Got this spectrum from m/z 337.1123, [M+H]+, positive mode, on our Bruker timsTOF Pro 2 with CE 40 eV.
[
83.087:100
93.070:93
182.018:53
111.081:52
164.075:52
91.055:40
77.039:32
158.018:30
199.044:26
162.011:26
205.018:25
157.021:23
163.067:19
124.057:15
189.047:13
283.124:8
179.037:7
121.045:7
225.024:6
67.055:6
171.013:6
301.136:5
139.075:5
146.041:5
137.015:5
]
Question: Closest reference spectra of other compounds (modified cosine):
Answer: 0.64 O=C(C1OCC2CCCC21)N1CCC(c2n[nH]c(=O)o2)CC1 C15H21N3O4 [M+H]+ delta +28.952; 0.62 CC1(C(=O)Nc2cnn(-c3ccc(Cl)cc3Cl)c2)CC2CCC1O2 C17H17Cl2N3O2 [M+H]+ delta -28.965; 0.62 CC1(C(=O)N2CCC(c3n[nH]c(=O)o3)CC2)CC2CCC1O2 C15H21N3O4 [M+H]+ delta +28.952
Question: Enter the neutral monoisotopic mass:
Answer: 336.1041
Question: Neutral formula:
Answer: C17H18ClFN2O2
Question: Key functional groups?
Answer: benzene ring, aryl fluoride, aryl chloride
Question: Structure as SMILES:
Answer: Clc1cccc(F)c1CCc1noc(C23CCCC2OCC3)n1
